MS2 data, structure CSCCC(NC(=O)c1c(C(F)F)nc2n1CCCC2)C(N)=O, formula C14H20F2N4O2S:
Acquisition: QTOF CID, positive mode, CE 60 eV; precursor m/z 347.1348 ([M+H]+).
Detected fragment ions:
82.065 (127), 153.083 (140, C8H10FN2+), 159.089 (117), 171.075 (194), 172.081 (693), 174.067 (999), 186.103 (510), 187.087 (139), 192.094 (110), 194.073 (349), 197.089 (110), 199.067 (175, C9H9F2N2O+), 214.098 (180), 220.088 (190, C11H11FN3O+), 240.095 (171, C11H12F2N3O+), 254.110 (328, C12H14F2N3O+)
